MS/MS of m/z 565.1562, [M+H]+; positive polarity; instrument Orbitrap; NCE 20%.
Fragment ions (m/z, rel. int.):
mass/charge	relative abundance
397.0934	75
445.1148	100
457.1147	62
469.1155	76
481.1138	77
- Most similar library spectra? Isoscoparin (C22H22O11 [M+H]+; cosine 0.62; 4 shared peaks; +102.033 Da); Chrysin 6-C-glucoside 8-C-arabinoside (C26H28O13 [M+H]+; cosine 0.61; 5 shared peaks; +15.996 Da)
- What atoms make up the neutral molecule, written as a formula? C26H28O14
- What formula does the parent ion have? C26H29O14+
- Fragment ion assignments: 481.1138 C25H21O10+; 469.1155 C24H21O10+; 457.1147 C23H21O10+; 445.1148 C22H21O10+; 397.0934 C21H17O8+
- To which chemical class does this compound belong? Phenylpropanoids and polyketides > Flavonoids > Flavonoid glycosides
- Molecule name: Schaftoside
- Molecular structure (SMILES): O=c1cc(-c2ccc(O)cc2)oc2c(C3OCC(O)C(O)C3O)c(O)c(C3OC(CO)C(O)C(O)C3O)c(O)c12
- Source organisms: Passiflora incarnata, Vitex polygama and others
